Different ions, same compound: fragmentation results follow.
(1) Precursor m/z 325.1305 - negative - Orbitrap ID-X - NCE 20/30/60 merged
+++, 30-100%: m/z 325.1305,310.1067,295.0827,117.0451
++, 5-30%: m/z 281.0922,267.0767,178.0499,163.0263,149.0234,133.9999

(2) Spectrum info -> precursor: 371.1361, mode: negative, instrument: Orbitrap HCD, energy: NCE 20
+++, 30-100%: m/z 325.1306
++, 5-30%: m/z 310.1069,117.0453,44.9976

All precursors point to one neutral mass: 326.1378 from 325.1305 as [M-H]-; 326.1379 from 371.1361 as [M+HCOO]-.
- Which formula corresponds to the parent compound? C17H18N4O3
- Which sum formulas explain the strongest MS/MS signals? from the [M-H]- precursor, 310.1067 C16H14N4O3-; 295.0827 C15H11N4O3-; 281.0922 C16H13N2O3-; 149.0234 C8H5O3-
- Structural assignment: COc1cc(-c2nnn(-c3ccccc3)c2N)cc(OC)c1OC
